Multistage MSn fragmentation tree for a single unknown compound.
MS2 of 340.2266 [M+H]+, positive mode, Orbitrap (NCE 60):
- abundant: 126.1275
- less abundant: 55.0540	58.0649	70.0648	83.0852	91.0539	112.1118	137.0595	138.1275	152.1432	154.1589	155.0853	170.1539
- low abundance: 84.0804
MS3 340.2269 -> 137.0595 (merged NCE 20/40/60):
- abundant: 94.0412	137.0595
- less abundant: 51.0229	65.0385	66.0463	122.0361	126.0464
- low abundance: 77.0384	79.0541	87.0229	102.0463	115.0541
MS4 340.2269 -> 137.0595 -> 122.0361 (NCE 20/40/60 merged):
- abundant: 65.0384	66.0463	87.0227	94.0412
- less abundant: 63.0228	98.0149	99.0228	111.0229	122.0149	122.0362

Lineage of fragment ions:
C22H30NO2+ -(C14H21N)-> C8H9O2+ -(CH3)-> C7H6O2+
Formula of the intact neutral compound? C22H29NO2
Give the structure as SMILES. c1ccccc1-c1ccc(OCC(O)CN2CC(C)CC(C)C2)cc1
